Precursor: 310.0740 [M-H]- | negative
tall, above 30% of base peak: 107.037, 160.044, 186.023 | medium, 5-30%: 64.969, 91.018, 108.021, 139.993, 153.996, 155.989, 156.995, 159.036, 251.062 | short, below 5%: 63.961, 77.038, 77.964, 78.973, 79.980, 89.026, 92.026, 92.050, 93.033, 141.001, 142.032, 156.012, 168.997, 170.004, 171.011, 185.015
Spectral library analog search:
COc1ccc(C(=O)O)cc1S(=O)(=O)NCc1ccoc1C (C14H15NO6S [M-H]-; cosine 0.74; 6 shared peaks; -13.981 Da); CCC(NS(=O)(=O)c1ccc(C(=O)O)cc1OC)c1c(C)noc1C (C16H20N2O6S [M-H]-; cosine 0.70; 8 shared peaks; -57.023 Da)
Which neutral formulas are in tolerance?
C12H16F3NO3S (+3.1 ppm), C14H17NO5S (-4.7 ppm), C9H16Cl2FN7 (-5.0 ppm), C8H15FN5O5P (+5.8 ppm); 52 CHNOPSFCl formulas within 10 ppm
Suggest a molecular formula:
C14H17NO5S
Q: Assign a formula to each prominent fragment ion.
251.062 C12H13NO3S-; 186.023 C7H8NO3S-; 160.044 C6H10NO2S-
The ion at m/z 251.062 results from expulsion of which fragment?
C2H3O2
What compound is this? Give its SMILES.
COc1cc(C(=O)O)ccc1S(=O)(=O)NCC=CC1CC1
MS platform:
Bruker timsTOF Pro 2
Which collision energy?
40 eV
CCS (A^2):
172.6
